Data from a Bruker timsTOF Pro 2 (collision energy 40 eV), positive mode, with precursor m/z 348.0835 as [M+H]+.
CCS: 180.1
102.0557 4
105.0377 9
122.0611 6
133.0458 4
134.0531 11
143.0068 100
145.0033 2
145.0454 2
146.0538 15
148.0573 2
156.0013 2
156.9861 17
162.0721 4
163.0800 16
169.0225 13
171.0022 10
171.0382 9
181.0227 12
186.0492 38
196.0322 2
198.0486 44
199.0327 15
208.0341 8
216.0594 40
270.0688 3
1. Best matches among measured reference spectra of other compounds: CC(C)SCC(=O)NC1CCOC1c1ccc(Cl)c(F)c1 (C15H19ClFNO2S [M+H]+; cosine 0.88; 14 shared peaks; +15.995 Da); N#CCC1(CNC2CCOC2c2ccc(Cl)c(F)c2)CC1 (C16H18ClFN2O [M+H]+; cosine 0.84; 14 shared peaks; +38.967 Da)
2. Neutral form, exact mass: 347.0758
3. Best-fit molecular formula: C15H19ClFNO3S
4. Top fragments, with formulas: 216.0594 C10H12ClFNO+, 199.0327 C10H9ClFO+, 198.0486 C10H10ClFN+, 186.0492 C9H10ClFN+, 169.0225 C9H7ClF+, 156.9861 C7H3ClFO+, 146.0538 C10H7F+, 143.0068 C7H5ClF+
5. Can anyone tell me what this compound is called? rac-N-[(2R,3S)-2-(4-chloro-3-fluorophenyl)oxolan-3-yl]-2-hydroxy-4-(methylsulfanyl)butanamide
6. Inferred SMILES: CSCCC(O)C(=O)NC1CCOC1c1ccc(Cl)c(F)c1
